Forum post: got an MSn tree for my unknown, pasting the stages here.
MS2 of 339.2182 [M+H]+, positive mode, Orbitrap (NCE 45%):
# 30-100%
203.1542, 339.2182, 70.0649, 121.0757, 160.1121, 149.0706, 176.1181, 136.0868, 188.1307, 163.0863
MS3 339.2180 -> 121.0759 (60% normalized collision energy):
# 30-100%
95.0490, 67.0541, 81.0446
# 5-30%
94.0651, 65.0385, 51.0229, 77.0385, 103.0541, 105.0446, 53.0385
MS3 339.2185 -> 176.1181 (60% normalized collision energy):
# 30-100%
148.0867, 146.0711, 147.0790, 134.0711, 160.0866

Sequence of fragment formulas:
C20H27N4O+ -(C13H18N2O)-> C7H9N2+
C20H27N4O+ -(C10H13NO)-> C10H14N3+
FORMULA	C20H26N4O
SMILES	Cc1cccc(N2CCN(C(=O)C3CCc4cncn4C3)CC2)c1C
NAME	1-(2,3-dimethylphenyl)-4-{5H,6H,7H,8H-imidazo[1,5-a]pyridine-6-carbonyl}piperazine
